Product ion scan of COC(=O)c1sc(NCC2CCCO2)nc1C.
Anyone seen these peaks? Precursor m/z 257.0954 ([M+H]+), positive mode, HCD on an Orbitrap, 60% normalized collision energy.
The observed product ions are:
41.0384, 21 C3H5+; 43.0177, 75 C2H3O+; 54.0335, 22 C3H4N+; 55.0539, 21 C4H7+; 57.0696, 54 C4H9+;
67.0538, 100 C5H7+; 79.0208, 36; 85.0643, 27 C5H9O+; 114.0242, 24 C4H6N2S+; 141.0112, 31 C5H5N2OS+;
173.0375, 84 C6H9N2O2S+; 185.0375, 43 C7H9N2O2S+
